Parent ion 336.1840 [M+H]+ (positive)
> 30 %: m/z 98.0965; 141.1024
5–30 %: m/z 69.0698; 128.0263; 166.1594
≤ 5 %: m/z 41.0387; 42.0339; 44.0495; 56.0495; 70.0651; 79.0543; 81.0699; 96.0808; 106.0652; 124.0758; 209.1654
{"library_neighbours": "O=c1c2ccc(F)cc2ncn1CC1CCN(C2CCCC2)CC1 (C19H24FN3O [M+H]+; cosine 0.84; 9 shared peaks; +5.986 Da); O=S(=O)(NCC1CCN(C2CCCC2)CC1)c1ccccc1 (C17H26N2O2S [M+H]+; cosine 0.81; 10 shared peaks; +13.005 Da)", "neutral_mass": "335.1764", "candidate_formulas": "C18H26ClN3O (+0.8 ppm), C16H22FN5O2 (+2.9 ppm), C16H30FNOS2 (+4.3 ppm); 15 CHNOPSFCl formulas within 5 ppm", "formula": "C18H26ClN3O", "groups": "tertiary amine; urea; benzene ring; piperidine; aryl chloride", "smiles": "O=C(NCC1CCN(C2CCCC2)CC1)Nc1ccccc1Cl", "instrument": "Orbitrap ID-X", "collision_energy": "NCE 60"}
